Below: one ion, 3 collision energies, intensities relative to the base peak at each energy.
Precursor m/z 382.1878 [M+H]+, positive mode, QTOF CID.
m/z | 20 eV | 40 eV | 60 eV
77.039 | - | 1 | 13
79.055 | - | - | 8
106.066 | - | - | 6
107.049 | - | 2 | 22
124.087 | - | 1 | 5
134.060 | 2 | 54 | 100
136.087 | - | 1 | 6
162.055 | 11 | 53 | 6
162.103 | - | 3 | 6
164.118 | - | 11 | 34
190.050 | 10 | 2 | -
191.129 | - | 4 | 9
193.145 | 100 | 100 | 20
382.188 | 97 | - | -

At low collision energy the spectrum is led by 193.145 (C10H17N4+); at high energy, 134.060 (C8H8NO+) takes over.
1. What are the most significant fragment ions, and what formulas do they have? 193.145 C10H17N4+, 190.050 C10H8NO3+, 164.118 C9H14N3+, 162.055 C9H8NO2+, 134.060 C8H8NO+, 107.049 C7H7O+, 77.039 C6H5+
2. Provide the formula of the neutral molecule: C20H23N5O3
3. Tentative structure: O=C(CN1C(=O)COc2ccccc21)N1CCCC(c2n[nH]c(C3CC3)n2)C1
